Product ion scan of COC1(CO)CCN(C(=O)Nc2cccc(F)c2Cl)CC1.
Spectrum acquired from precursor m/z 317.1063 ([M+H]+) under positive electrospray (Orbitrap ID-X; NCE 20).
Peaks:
<peaks>
(96.0806 | 1000) = C6H10N+
(114.0911 | 268) = C6H12NO+
(122.0598 | 62) = C7H8NO+
(140.0704 | 413) = C7H10NO2+
(154.0861 | 58) = C8H12NO2+
(158.0810 | 88) = C7H12NO3+
(267.0694 | 415) = C13H13ClFN2O+
(285.0801 | 364) = C13H15ClFN2O2+
</peaks>
